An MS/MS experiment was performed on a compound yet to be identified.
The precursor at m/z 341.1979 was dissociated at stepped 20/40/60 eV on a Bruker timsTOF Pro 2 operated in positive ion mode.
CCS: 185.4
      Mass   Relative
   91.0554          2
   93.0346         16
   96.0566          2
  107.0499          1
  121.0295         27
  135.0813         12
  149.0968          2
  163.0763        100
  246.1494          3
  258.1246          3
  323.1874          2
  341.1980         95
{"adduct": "[M+H]+", "neutral_mass": "340.1899", "formula": "C19H24N4O2", "smiles": "c1(C(=O)N2CCC(Nc3cccnn3)CC2)cccc(OCCC)c1"}
